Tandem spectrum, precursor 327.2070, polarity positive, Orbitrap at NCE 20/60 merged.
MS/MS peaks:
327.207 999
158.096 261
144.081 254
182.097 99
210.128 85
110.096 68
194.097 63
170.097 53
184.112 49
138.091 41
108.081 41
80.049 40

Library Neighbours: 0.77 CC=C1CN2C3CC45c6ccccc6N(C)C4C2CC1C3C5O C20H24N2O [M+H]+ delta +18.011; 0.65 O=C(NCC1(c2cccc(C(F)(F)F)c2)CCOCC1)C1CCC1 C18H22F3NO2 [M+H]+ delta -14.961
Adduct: [M+H]+
Formula: C20H26N2O2
Class: Ajmaline-sarpagine alkaloids
Np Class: Alkaloids / Tryptophan alkaloids / Corynanthe type
Smiles: CCC1C2CC3C4N(C)c5ccccc5C45CC(C2C5O)N3C1O
Name: (+)-Ajmaline
